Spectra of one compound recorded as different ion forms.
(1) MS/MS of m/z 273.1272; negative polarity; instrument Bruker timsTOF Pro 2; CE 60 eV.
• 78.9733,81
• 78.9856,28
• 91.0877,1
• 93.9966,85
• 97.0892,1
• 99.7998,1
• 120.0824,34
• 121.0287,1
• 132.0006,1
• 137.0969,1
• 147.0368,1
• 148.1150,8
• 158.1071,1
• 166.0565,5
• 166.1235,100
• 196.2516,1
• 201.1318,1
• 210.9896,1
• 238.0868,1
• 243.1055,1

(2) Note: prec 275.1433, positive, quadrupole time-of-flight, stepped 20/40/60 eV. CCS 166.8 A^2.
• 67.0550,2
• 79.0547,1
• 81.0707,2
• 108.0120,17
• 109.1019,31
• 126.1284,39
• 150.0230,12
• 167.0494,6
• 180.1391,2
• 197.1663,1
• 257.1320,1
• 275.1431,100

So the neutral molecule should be 274.1345 from 273.1272 as [M-H]-, 274.1360 from 275.1433 as [M+H]+.
Q: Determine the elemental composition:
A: C12H22N2O3S
Q: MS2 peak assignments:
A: from the [M-H]- precursor, 166.1235 C10H16NO-; 120.0824 C8H10N-; 93.9966 CH4NO2S-; 78.9856 CH3O2S-; 78.9733 HNO2S-
Q: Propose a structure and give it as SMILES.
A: O=C(CCNS(C)(=O)=O)NCC1CC2CCC1C2
Q: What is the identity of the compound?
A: N-({bicyclo[2.2.1]heptan-2-yl}methyl)-3-methanesulfonamidopropanamide
